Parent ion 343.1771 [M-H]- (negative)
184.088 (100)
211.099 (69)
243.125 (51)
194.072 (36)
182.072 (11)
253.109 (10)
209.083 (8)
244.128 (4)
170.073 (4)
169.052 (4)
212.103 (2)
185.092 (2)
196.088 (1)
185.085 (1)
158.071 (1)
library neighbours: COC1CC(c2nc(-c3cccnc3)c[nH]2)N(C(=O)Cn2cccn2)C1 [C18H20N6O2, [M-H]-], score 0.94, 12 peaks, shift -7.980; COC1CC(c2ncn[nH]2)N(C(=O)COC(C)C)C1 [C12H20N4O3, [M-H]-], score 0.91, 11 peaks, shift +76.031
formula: C18H24N4O3
fragments: 253.109 C14H13N4O-, 243.125 C13H15N4O-, 211.099 C12H11N4-, 209.083 C12H9N4-, 194.072 C12H8N3-, 184.088 C11H10N3-, 182.072 C11H8N3-, 170.073 C10H8N3-
smiles: COC1CC(c2nc(-c3cccnc3)c[nH]2)N(C(=O)CC(C)(C)O)C1
instrument: Bruker timsTOF Pro 2
collision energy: 40 eV
ccs: 195.5
